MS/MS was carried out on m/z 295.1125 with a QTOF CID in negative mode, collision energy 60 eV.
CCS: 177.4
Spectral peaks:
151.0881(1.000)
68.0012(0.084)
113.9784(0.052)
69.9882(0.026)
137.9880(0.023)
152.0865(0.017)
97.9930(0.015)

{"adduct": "[M-H]-", "formula": "C14H20N2O3S", "smiles": "CCOC(=O)Cc1csc(NC(=O)C2CCCCC2)n1"}
